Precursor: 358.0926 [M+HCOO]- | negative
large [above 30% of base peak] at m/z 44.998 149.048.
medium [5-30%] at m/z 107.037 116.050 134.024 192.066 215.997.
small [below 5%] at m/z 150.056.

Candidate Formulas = C17H15NO5 (-2.0 ppm), C10H12FN7O4 (+2.9 ppm), C7H17Cl2N9O (+3.5 ppm), C8H14F3N7OS (+3.6 ppm), C12H18F3NO3S (-5.0 ppm); 25 CHNOPSFCl formulas within 5 ppm
Formula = C17H15NO5
Smiles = CC(=O)Nc1ccc(OC2(C)OC(=O)c3ccccc3O2)cc1
Name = Parcetasal
Instrument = Orbitrap ID-X
Collision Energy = 60% (normalized)
